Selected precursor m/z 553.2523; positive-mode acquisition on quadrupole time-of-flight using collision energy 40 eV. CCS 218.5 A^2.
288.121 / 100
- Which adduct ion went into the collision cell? [2M+Na]+
- Assigned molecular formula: C14H19NO4
- Peak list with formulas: 288.121 C14H19NNaO4+
